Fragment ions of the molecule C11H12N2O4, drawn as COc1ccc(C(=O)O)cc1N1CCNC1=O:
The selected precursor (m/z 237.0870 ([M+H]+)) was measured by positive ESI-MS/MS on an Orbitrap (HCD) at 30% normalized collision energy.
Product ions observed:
above 30% of base peak at m/z 219.0765 [C11H11N2O3+].
5-30% at m/z 194.0811 [C10H12NO3+]; 191.0813 [C10H11N2O2+]; 176.0580 [C9H8N2O2+].
below 5% at m/z 165.0419 [C8H7NO3+]; 164.0341 [C8H6NO3+]; 150.0911 [C9H12NO+]; 148.0755 [C9H10NO+]; 118.0649 [C8H8N+]; 69.0333.
